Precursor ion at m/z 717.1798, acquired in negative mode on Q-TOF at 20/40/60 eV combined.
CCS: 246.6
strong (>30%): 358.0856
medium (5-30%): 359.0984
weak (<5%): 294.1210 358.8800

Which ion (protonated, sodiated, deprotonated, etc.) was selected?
[2M-H]-
Q: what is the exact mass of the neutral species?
359.0940
Q: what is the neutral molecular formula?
C17H17N3O4S
